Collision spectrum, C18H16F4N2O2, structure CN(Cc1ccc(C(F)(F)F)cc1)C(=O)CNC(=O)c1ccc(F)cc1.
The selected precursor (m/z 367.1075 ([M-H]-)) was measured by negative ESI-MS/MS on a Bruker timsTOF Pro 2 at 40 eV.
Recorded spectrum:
95.0304|17;114.0349|13;134.0414|100;138.0363|48;145.0274|62;150.0366|37;168.0636|25;178.0316|84.
Collision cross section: 178.3
